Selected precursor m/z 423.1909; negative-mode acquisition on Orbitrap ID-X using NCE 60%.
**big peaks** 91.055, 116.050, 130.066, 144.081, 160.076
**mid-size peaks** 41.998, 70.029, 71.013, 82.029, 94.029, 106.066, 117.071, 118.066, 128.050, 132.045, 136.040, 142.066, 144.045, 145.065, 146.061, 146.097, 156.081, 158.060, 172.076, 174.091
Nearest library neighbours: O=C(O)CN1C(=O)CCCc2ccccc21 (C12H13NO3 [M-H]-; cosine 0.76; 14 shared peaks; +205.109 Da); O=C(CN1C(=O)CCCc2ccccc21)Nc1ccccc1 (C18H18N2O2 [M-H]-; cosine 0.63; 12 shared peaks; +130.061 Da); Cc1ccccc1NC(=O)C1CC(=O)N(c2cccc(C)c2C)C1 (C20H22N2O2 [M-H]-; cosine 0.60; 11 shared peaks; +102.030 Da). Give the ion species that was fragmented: [M-H]-. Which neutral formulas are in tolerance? C15H33ClF3N4O2P (0.0 ppm), C20H24N8O3 (+2.5 ppm), C24H28N2O5 (-3.9 ppm), C15H30FN6O5P (-4.1 ppm), C23H34FO2PS (-4.6 ppm); 68 CHNOPSFCl formulas within 5 ppm. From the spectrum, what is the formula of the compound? C24H28N2O5. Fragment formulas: 160.076 C10H10NO-, 144.081 C10H10N-, 130.066 C9H8N-, 116.050 C8H6N-, 91.055 C7H7-. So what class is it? Amino acids, peptides, and analogues. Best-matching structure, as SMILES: C(=O)(OCC)C(CCc1ccccc1)NC1CCc2ccccc2N(CC(=O)O)C1=O. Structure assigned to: benazepril.
